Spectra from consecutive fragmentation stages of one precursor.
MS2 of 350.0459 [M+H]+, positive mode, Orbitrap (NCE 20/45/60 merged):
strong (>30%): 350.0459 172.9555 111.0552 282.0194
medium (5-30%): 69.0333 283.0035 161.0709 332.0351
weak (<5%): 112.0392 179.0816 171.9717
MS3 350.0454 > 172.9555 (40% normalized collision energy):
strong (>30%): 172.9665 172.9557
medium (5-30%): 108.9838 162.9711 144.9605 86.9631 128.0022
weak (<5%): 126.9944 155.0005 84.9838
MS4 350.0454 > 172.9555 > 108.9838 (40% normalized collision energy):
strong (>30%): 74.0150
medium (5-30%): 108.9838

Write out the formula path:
C16H14Cl2N3O2+ -(C9H11N3O)-> C7H3Cl2O+ -(CHClO)-> C6H2Cl+
1. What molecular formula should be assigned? C16H13Cl2N3O2
2. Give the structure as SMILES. O=C(Nc1ccnc(NC(=O)C2CC2)c1)c1c(Cl)cccc1Cl
